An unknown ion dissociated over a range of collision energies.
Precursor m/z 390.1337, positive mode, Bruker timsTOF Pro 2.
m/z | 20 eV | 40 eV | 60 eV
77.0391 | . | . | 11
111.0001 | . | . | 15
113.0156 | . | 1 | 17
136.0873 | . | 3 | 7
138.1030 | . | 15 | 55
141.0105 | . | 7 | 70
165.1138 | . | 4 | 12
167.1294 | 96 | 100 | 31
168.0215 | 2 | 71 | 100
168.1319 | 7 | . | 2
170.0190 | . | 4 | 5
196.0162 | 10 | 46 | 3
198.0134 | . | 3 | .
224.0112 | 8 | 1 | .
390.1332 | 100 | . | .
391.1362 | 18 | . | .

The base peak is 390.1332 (C18H21ClN5O3+) when the collision energy is low and 168.0215 (C8H7ClNO+) when it is high.
1. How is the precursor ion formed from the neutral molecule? [M+H]+
2. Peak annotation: 196.0162 C9H7ClNO2+, 168.0215 C8H7ClNO+, 167.1294 C8H15N4+, 165.1138 C8H13N4+, 141.0105 C7H6ClO+, 138.1030 C7H12N3+, 113.0156 C6H6Cl+, 111.0001 C6H4Cl+
3. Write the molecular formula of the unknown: C18H20ClN5O3
4. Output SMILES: Cc1nc(C2CCCN(C(=O)CN3C(=O)COc4ccc(Cl)cc43)C2)n[nH]1
